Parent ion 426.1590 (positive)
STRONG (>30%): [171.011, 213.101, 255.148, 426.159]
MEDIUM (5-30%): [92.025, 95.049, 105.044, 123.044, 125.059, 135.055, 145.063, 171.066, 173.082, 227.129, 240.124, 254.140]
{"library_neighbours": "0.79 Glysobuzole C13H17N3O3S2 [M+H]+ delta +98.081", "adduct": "[M+H]+", "formula": "C21H23N5O3S", "precursor_ion": "C21H24N5O3S+", "rdbe": "13", "smiles": "COc1ccc(S(=O)(=O)N(C)c2nc3ccccc3n3c(CC(C)C)nnc23)cc1", "instrument": "Orbitrap ID-X", "collision_energy": "stepped or merged NCE 20/30/60"}
